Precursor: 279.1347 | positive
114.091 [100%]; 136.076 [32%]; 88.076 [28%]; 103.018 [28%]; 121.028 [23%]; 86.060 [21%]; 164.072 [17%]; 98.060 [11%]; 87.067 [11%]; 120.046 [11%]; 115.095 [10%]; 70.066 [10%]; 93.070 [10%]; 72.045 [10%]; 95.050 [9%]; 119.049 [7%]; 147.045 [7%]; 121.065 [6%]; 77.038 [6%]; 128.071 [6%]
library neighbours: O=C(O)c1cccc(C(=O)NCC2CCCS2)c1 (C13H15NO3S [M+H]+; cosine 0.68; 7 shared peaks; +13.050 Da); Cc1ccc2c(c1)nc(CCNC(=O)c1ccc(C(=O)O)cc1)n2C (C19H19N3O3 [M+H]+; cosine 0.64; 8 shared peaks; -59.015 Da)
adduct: [M+H]+
formula: C14H18N2O4
fragments: 136.076 C8H10NO+; 114.091 C6H12NO+; 88.076 C4H10NO+
smiles: c1cc(C(N)=O)ccc1OC(C)C(=O)N1CCOCC1
name: 4-{[1-(morpholin-4-yl)-1-oxopropan-2-yl]oxy}benzamide
instrument: Bruker timsTOF Pro 2
collision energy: 40 eV
ccs: 168.9
